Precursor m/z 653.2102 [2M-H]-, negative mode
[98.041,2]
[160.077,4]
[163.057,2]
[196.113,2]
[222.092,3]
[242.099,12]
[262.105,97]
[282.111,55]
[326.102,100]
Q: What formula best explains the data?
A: C16H16F3NO3
Q: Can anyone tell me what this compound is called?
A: 1-(2,3-dihydro-1H-indene-5-carbonyl)-3-(trifluoromethyl)pyrrolidine-3-carboxylic acid
Q: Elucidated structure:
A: O=C(c1ccc2c(c1)CCC2)N1CCC(C(=O)O)(C(F)(F)F)C1
Q: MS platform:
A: Bruker timsTOF Pro 2
Q: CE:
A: 20/40/60 eV combined
Q: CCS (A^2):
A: 236.6
